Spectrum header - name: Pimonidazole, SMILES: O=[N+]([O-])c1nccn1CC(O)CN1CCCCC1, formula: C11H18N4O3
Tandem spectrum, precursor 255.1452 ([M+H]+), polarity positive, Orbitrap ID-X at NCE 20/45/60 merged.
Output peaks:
55.0542 6
70.0650 10
96.0807 9
98.0964 100
124.1122 52
128.1070 6
142.1228 5
255.1456 83
